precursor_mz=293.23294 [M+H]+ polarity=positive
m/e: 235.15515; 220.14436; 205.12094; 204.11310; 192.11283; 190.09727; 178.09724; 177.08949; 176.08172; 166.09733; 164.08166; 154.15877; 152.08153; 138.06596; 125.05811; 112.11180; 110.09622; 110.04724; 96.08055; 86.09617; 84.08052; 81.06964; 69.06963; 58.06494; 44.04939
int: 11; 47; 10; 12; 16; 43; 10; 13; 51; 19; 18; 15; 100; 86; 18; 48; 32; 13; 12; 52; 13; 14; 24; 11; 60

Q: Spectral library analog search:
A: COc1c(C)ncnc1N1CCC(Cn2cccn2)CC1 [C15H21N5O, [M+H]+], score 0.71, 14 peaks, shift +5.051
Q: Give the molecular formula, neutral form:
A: C16H28N4O
Q: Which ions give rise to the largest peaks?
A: 176.08172 C9H10N3O+; 152.08153 C7H10N3O+; 138.06596 C6H8N3O+; 86.09617 C5H12N+; 44.04939 C2H6N+
Q: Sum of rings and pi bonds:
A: 5
Q: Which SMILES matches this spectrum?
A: COc1c(C)ncnc1N1CCC(CN(C)C(C)C)CC1
Q: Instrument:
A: Orbitrap ID-X
Q: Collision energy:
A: 60% (normalized)
